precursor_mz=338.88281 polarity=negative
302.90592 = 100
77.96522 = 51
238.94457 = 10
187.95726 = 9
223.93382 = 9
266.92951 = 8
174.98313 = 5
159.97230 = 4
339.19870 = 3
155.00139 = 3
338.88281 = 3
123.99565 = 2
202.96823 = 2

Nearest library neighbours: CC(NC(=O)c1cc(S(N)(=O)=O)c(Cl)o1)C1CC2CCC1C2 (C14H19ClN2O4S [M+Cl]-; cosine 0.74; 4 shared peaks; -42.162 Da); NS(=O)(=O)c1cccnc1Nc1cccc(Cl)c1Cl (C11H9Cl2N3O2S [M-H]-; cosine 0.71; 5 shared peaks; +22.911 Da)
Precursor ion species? [M+Cl]-
Anyone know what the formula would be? C6H6Cl2N2O4S2
Which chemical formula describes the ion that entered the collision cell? C6H6Cl3N2O4S2-
Peak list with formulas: 302.90592 C6H5Cl2N2O4S2-, 266.92951 C6H4ClN2O4S2-, 223.93382 C6H4Cl2NO2S-, 187.95726 C6H3ClNO2S-, 77.96522 NO2S-
Losses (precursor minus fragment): ClH (hydrogen chloride) to 302.90592
Key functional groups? sulfonamide, benzene ring, aryl chloride
So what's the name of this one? dichlorphenamide
What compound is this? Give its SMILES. NS(=O)(=O)c1cc(Cl)c(Cl)c(S(N)(=O)=O)c1
Instrument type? Orbitrap ID-X, MSn scans merged into one pseudo-MS2
Collision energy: NCE 15/20/40/60 merged
